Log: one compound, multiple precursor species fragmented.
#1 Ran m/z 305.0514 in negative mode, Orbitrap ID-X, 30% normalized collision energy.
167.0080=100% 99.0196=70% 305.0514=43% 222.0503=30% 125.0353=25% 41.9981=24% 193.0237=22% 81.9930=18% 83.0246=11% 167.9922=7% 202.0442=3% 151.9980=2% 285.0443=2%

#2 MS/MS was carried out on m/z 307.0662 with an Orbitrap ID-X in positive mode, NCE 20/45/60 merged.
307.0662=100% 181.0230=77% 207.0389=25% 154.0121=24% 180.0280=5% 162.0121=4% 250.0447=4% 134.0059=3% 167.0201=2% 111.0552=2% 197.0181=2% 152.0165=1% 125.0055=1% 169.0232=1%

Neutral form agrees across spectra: 306.0587 from 305.0514 as [M-H]-; 306.0589 from 307.0662 as [M+H]+.
- Deduce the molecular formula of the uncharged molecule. C13H11FN4O2S
- Fragmentation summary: from the [M+H]+ precursor, 250.0447 C11H9FN3OS+, 207.0389 C10H8FN2S+, 181.0230 C8H6FN2S+, 180.0280 C9H7FNS+, 154.0121 C7H5FNS+
- Chemical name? 3-[1-(4-Fluoro-1,3-benzothiazol-2-yl)azetidin-3-yl]imidazolidine-2,4-dione
- Which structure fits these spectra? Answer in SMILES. C1(=O)NCC(=O)N1C1CN(c2nc3c(F)cccc3s2)C1
